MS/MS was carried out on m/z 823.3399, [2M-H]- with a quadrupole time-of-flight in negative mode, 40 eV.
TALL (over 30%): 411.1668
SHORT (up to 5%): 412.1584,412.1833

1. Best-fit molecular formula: C21H24N4O5
2. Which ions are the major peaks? 411.1668 C21H23N4O5-
